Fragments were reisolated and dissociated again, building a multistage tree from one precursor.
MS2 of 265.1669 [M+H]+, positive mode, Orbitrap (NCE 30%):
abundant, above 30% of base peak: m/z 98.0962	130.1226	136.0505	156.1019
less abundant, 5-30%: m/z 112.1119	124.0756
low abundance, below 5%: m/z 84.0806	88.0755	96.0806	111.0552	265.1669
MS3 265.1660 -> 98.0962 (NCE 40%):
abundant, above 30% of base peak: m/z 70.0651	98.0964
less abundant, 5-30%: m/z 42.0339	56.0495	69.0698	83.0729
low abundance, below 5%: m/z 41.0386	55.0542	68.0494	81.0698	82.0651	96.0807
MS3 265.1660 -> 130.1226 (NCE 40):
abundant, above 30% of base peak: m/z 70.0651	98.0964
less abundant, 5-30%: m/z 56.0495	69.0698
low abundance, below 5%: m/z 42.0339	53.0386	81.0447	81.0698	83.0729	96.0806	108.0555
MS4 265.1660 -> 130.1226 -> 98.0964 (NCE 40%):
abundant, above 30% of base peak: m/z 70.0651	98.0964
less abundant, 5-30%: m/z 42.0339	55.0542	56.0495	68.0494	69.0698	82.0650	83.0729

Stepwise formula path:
C13H21N4O2+ -(C7H9N3O2)-> C6H12N+
C13H21N4O2+ -(C6H5N3O)-> C7H16NO+ -(CH4O)-> C6H12N+
Q: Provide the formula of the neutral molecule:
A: C13H20N4O2
Q: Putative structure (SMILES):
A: COC1(C)CCCN(C(=O)Nc2ccnnc2C)C1
